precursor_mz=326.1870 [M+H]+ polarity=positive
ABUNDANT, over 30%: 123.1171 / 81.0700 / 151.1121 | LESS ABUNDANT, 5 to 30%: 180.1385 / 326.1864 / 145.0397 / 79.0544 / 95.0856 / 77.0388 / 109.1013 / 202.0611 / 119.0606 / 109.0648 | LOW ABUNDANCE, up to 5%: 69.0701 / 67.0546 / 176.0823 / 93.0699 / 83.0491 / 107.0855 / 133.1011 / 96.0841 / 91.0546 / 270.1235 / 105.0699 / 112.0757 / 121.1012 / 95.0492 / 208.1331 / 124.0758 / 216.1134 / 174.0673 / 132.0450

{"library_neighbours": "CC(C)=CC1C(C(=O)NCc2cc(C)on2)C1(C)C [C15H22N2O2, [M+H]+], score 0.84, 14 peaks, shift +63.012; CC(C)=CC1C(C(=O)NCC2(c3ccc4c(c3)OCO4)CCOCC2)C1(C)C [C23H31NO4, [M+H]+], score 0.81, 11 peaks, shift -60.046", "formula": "C19H23N3O2", "diagnostic_ions": "77.0388 = phenyl", "rdbe": "10", "smiles": "CC(C)=CC1C(C(=O)NCc2nc(-c3ccccc3)no2)C1(C)C", "name": "2,2-dimethyl-3-(2-methylprop-1-en-1-yl)-N-[(3-phenyl-1,2,4-oxadiazol-5-yl)methyl]cyclopropane-1-carboxamide", "instrument": "Bruker timsTOF Pro 2", "collision_energy": "stepped 20/40/60 eV", "ccs": "183.8"}
